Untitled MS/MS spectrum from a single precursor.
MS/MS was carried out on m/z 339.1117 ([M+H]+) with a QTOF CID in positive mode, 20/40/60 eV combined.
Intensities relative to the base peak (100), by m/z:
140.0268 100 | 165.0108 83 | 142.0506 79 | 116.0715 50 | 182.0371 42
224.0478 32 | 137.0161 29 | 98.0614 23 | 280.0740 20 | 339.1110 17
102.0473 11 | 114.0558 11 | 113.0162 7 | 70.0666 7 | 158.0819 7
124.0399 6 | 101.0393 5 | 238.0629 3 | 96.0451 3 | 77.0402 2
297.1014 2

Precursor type [M+H]+; M(neutral) = 339.1117 - 1.0073 = 338.1044 Da.
Formula: C16H19ClN2O4, +3.2 ppm, RDBE 8 (one of 82 candidates at 10 ppm).
With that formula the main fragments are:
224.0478 C11H11ClNO2+, loss of C5H9NO2
182.0371 C9H9ClNO+, loss of C7H11NO3
165.0108 C9H6ClO+, loss of C7H14N2O3
142.0506 C6H8NO3+, loss of C10H12ClNO
140.0268 C7H7ClN+, loss of C9H13NO4
137.0161 C8H6Cl+, loss of C8H14N2O4
116.0715 C5H10NO2+, loss of C11H10ClNO2
Q: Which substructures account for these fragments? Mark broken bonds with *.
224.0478 *C(=O)CC(NC(C)=O)c1ccc(Cl)cc1
182.0371 *C(NC(C)=O)c1ccc(Cl)cc1
165.0108 *C(=O)CC(*)c1ccc(Cl)cc1
142.0506 *C(=O)N1CCC(C(=O)O)C1
Identified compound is 1-[3-(4-chlorophenyl)-3-acetamidopropanoyl]pyrrolidine-3-carboxylic acid; C16H19ClN2O4; N(C(C)=O)C(CC(=O)N1CCC(C(=O)O)C1)c1ccc(Cl)cc1
